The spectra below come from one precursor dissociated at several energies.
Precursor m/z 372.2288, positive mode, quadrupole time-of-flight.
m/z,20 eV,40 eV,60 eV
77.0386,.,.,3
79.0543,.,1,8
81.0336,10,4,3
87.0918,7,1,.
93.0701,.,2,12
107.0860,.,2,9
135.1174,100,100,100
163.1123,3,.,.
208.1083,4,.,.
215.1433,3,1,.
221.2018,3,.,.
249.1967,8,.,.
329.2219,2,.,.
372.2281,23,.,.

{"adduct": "[M+H]+", "fragments": "135.1174 C10H15+; 93.0701 C7H9+", "formula": "C21H29N3O3", "smiles": "c1(CNC(=O)N2CCN(C(=O)C34CC5CC(CC(C5)C3)C4)CC2)ccco1"}
